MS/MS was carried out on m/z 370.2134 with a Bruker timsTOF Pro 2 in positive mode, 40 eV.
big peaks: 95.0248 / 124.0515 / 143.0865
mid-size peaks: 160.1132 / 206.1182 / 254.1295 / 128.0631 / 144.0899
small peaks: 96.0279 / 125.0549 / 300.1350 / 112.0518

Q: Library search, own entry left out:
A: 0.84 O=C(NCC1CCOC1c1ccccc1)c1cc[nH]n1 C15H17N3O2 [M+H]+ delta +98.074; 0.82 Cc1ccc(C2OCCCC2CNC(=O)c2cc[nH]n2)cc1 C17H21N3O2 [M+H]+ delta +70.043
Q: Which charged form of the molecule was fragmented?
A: [M+H]+
Q: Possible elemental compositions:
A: C16H30F3N3OS (-0.1 ppm), C21H27N3O3 (+2.4 ppm), C13H31N5O5S (+4.2 ppm), C16H28ClN7O (+4.7 ppm), C18H29ClFN5 (-9.3 ppm); 44 CHNOPSFCl formulas within 10 ppm
Q: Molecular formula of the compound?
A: C21H27N3O3
Q: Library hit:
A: 1-[1-(pentan-3-yl)-1H-pyrazole-5-carbonyl]-4-phenylpiperidine-4-carboxylic acid
Q: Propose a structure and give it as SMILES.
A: CCC(CC)n1nccc1C(=O)N1CCC(C(=O)O)(c2ccccc2)CC1
